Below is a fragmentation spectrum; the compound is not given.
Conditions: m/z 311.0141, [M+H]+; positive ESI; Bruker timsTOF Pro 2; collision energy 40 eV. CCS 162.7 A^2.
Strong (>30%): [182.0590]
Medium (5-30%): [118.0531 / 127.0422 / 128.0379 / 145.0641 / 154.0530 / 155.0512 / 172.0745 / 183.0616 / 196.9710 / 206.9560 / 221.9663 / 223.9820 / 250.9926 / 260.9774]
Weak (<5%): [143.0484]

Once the [M+H]+ adduct is accounted for, M = 311.0141 - 1.0073 = 310.0068 Da.
Allowing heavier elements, C11H11BrN4O2 fits at +0.9 ppm (RDBE 8).
Key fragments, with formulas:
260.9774 C10H6BrN4+, loss of CH6O2
250.9926 C9H8BrN4+, loss of C2H4O2
223.9820 C8H7BrN3+, loss of C3H5NO2
206.9560 C8H4BrN2+, loss of C3H8N2O2
182.0590 C10H6N4+, loss of CH6BrO2
128.0379 C8H4N2+, loss of C3H8BrN2O2
127.0422 C9H5N+, loss of C2H7BrN3O2
Each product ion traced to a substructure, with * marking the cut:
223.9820 *c1cc(Br)ccc1-n1cncn1
Conclusion: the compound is c1cc(-n2cncn2)c(NC(=O)COC)cc1Br, formula C11H11BrN4O2.
